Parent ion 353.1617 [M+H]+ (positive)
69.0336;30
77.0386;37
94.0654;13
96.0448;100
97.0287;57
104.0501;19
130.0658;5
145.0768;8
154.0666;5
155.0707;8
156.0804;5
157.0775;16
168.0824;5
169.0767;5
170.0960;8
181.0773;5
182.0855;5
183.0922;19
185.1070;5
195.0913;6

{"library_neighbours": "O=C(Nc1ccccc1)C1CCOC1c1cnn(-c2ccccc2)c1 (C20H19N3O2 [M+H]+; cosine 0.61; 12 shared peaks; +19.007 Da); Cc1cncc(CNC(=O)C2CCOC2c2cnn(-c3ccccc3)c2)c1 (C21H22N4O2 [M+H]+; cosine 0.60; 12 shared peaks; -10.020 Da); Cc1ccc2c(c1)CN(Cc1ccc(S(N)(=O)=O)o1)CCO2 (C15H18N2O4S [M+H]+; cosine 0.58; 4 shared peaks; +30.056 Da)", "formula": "C19H20N4O3", "fragments": "183.0922 C12H11N2+; 97.0287 C5H5O2+; 96.0448 C5H6NO+; 77.0386 C6H5+; 69.0336 C4H5O+", "name": "(2S,3S)-N-[(5-methyl-1,3-oxazol-4-yl)methyl]-2-(1-phenyl-1H-pyrazol-4-yl)oxolane-3-carboxamide", "smiles": "o1cnc(CNC(=O)C2CCOC2c2cnn(-c3ccccc3)c2)c1C", "instrument": "Bruker timsTOF Pro 2", "collision_energy": "60 eV", "ccs": "175.4"}
